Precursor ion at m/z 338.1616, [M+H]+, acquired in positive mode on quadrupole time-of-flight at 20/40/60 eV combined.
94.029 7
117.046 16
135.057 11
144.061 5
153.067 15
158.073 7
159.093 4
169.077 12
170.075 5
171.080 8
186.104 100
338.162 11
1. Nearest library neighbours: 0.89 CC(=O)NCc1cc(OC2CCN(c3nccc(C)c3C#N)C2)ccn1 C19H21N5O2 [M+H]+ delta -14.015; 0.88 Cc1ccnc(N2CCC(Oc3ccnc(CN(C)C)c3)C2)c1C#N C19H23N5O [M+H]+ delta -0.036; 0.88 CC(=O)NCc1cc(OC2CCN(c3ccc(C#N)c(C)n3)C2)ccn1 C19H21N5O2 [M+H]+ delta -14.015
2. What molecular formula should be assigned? C18H19N5O2
3. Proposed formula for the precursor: C18H20N5O2+
4. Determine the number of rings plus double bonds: 12
5. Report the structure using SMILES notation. CNC(=O)c1cc(OC2CCN(c3nccc(C)c3C#N)C2)ccn1
6. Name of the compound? 4-{[1-(3-cyano-4-methylpyridin-2-yl)pyrrolidin-3-yl]oxy}-N-methylpyridine-2-carboxamide
